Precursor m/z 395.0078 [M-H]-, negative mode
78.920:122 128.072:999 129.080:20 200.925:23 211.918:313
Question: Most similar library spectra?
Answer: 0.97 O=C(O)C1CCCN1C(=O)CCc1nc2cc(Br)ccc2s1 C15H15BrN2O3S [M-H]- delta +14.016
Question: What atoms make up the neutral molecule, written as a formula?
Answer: C16H17BrN2O3S
Question: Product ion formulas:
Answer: 211.918 C7H3BrNS-; 128.072 C6H10NO2-; 78.920 Br-
Question: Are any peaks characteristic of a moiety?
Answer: 78.920 = bromide
Question: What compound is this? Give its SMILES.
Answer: O=C(O)C1CCN(C(=O)CCc2nc3cc(Br)ccc3s2)CC1
Question: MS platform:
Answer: Bruker timsTOF Pro 2
Question: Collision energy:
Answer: 40 eV
Question: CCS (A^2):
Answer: 192.6
